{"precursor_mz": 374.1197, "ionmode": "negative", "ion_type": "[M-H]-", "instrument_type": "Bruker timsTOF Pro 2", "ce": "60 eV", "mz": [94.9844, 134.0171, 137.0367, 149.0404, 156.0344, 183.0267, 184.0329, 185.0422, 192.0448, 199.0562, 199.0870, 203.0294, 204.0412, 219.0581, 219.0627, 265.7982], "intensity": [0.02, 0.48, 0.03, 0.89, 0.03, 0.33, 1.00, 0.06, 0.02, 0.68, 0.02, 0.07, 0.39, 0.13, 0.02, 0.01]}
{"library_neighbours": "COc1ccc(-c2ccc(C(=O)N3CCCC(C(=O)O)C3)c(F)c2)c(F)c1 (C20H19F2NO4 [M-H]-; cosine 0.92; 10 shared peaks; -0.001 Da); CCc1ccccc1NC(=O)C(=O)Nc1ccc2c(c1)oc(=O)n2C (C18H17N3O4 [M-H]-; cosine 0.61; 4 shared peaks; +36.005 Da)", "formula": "C20H19F2NO4", "smiles": "COc1ccc(-c2ccc(C(=O)N3CCC(C(=O)O)CC3)c(F)c2)c(F)c1"}
